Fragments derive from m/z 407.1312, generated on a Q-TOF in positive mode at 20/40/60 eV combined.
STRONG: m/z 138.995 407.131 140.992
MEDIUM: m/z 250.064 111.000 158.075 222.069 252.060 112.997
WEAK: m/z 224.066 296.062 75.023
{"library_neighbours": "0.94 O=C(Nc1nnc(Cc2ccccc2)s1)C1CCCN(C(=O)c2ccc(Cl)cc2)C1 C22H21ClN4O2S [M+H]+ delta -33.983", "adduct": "[M+H]+", "neutral_mass": "406.1230", "formula": "C19H23ClN4O2S", "smiles": "CC(C)Cc1nnc(NC(=O)C2CCCN(C(=O)c3ccc(Cl)cc3)C2)s1"}
